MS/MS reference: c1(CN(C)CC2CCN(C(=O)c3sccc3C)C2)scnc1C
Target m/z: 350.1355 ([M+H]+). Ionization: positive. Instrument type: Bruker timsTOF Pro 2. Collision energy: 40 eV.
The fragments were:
mz: 112.022,125.006,85.011,114.018,141.103,239.121
Abundance: 1000,409,88,49,38,29
Collision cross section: 177.8
